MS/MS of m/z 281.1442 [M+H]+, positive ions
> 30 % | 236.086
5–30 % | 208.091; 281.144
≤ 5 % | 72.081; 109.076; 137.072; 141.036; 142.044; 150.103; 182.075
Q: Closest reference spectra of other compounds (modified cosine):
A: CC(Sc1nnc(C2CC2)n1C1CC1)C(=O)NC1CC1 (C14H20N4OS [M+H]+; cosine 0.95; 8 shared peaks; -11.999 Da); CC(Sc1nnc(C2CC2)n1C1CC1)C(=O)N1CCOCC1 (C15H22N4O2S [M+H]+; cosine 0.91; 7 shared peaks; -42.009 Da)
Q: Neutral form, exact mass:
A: 280.1358
Q: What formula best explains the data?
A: C13H20N4OS
Q: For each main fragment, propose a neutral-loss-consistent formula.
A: 236.086 C11H14N3OS+, 208.091 C10H14N3S+
Q: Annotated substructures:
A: amide; thioether
Q: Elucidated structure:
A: CCNC(=O)C(C)Sc1nnc(C2CC2)n1C1CC1
Q: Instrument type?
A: Bruker timsTOF Pro 2
Q: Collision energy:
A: 20/40/60 eV combined
